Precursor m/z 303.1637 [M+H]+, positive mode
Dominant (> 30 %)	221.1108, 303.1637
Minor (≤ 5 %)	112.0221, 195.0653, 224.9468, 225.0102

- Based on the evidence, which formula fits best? C16H22N4S
- Fragment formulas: 221.1108 C12H17N2S+
- Double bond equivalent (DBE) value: 8
- Molecular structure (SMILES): Cc1cnn(C2CC3CCC(C2)N3Cc2csc(C)n2)c1
- Which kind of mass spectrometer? Orbitrap ID-X
- Which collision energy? NCE 20%
